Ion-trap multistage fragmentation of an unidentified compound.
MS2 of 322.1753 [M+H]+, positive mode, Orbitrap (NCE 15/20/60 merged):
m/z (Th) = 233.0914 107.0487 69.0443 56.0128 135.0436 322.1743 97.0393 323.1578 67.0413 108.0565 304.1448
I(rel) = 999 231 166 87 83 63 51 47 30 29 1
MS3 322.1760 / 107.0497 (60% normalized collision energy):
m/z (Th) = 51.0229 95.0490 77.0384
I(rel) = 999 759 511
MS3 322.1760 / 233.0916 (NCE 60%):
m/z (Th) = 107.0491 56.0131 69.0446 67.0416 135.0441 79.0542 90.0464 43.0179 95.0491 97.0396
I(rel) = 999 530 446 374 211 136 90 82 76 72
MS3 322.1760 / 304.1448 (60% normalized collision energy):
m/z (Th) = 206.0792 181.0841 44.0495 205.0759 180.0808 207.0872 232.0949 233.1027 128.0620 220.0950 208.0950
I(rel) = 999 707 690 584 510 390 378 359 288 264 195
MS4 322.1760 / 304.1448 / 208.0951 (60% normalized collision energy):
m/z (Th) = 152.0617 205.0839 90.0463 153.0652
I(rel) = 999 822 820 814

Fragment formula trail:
C16H24N3O4+, minus C9H17N3O3 gives C7H7O+
C16H24N3O4+, minus C4H11NO gives C12H13N2O3+
Question: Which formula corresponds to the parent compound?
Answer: C16H23N3O4
Question: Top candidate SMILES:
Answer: COc1cc(CNC(C)(C)CO)ccc1OCc1nc(C)no1
